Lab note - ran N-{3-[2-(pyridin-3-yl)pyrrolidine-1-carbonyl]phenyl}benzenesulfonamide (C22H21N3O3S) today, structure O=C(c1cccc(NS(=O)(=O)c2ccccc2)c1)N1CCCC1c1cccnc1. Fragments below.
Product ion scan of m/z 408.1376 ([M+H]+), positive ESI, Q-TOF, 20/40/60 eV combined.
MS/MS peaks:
77.038;42,
91.042;37,
92.050;96,
93.058;437,
106.066;37,
118.065;36,
119.037;50,
120.045;202,
121.052;203,
125.006;64,
130.065;59,
132.080;47,
141.001;36,
147.092;433,
260.038;203,
408.139;999
